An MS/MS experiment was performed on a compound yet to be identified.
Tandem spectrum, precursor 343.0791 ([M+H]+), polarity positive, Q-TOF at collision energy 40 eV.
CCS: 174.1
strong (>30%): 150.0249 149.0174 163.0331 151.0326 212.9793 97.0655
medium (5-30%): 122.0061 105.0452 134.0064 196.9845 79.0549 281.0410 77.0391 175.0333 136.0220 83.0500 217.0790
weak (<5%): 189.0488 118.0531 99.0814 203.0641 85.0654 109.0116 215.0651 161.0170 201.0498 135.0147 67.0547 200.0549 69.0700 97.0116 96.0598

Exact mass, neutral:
342.0708
Q: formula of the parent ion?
C14H19N2O4S2+
Interpreted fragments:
212.9793 C7H5N2O2S2+; 151.0326 C7H7N2S+; 150.0249 C7H6N2S+; 149.0174 C7H5N2S+; 97.0655 C6H9O+
What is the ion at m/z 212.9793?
C7H5N2O2S2+
If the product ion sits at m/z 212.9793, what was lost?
C7H14O2
Class-specific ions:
77.0391 = phenyl
Which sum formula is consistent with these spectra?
C14H18N2O4S2
What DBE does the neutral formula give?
7
What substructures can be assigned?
methoxy, aniline nitrogen, sulfonamide, benzene ring
Candidate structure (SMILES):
C(CS(=O)(=O)Nc1nsc2ccccc12)(OC)C1CCOC1
